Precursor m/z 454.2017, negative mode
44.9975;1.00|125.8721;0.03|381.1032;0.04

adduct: [M+HCOO]-
formula: C20H31N3O4S
smiles: COc1ccc(CNC(=O)NCC2(N3CCOCC3)CCSCC2)cc1OC
instrument: Orbitrap ID-X
collision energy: NCE 20
